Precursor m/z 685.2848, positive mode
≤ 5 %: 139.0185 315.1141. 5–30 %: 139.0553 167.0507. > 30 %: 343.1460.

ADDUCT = [2M+H]+
FORMULA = C19H19FN2O3
FRAGMENTS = 315.1141 C17H16FN2O3+; 167.0507 C9H8FO2+; 139.0553 C8H8FO+
SMILES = c1(NC(=O)c2cccc(F)c2OCC)ccc2c(c1)CCCC(=O)N2
INSTRUMENT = Bruker timsTOF Pro 2
COLLISION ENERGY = 40 eV
CCS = 271.9
